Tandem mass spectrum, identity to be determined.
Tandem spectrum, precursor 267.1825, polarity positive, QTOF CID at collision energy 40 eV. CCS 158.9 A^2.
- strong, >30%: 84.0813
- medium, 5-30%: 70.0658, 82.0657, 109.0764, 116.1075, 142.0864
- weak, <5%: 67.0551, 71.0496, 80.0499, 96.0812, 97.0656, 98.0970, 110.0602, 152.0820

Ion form [M+H]+; neutral M computed as 267.1825 - 1.0073 = 266.1752.
Neutral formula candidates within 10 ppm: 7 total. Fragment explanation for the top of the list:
C11H27N2O3P -2.7 ppm, 71%
C13H22N4O2 +3.6 ppm, 100%
C8H23ClN8 +6.8 ppm, 71%
m/z 142.0864 fits C7H12NO2+ from C13H22N4O2 but has no sub-formula in C8H23ClN8.
Best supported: C13H22N4O2, mass error +3.6 ppm, RDBE 5.
Assign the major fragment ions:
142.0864 C7H12NO2+, loss of C6H11N3
116.1075 C6H14NO+, loss of C7H9N3O
110.0602 C6H8NO+, loss of C7H15N3O
109.0764 C6H9N2+, loss of C7H14N2O2
84.0813 C5H10N+, loss of C8H13N3O2; tetrahydropyridinium (piperidine type)
82.0657 C5H8N+, loss of C8H15N3O2
70.0658 C4H8N+, loss of C9H15N3O2
Result: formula C13H22N4O2, SMILES COC1CCCN(C(=O)NCCc2cnn(C)c2)C1
